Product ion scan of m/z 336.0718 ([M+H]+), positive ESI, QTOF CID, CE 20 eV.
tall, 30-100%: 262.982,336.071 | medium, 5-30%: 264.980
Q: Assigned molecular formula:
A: C15H18BrN3O
Q: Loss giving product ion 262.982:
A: C4H11N
Q: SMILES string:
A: CC(C)N(C)C(=O)NCc1cc2cccnc2cc1Br
